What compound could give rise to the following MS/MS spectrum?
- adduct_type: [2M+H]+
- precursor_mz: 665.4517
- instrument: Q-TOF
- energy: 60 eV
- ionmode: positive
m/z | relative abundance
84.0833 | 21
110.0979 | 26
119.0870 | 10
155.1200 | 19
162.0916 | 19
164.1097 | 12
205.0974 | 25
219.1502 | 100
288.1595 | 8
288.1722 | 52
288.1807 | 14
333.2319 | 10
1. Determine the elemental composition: C18H28N4O2
2. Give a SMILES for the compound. CN(C)C(=O)N1CCC(NC2CCCOC2c2ccncc2)CC1
